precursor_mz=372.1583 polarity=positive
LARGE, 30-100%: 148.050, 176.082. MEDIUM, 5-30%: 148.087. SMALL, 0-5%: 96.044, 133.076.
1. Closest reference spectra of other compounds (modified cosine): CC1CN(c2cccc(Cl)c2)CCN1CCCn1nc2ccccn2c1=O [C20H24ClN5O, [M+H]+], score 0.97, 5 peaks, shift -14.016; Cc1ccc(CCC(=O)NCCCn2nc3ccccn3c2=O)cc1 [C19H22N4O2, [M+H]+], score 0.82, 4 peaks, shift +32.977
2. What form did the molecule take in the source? [M+H]+
3. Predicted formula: C19H22ClN5O
4. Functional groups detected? tertiary amine; aniline nitrogen; benzene ring; pyridine; piperazine; aryl chloride
5. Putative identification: trazodone
6. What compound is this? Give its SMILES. O=c1n(CCCN2CCN(c3cccc(Cl)c3)CC2)nc2ccccn12
7. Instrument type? Orbitrap ID-X
8. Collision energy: NCE 45
